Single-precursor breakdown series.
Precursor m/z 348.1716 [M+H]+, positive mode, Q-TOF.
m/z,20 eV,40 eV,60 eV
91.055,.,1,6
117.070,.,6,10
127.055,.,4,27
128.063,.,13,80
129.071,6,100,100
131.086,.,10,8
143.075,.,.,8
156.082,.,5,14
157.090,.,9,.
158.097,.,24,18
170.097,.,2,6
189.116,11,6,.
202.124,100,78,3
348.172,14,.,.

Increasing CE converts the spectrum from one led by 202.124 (C13H16NO+) to one led by 129.071 (C10H9+).
Q: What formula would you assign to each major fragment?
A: 202.124 C13H16NO+, 189.116 C12H15NO+, 158.097 C11H12N+, 156.082 C11H10N+, 131.086 C10H11+, 129.071 C10H9+, 128.063 C10H8+, 127.055 C10H7+
Q: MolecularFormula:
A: C21H21N3O2
Q: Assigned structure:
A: c1ccc(-c2noc(CN3CCOC4(CCc5ccccc54)C3)n2)cc1
Q: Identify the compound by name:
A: 4'-[(3-phenyl-1,2,4-oxadiazol-5-yl)methyl]-2,3-dihydrospiro[indene-1,2'-morpholine]
